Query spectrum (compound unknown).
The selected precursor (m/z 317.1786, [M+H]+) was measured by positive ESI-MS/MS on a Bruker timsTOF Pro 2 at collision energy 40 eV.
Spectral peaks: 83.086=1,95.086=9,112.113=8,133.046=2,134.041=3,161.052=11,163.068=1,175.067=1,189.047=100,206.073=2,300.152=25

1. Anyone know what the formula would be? C17H21FN4O
2. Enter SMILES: CC1CCCN(C(=O)c2ccc(-n3cccn3)c(F)c2)C1CN
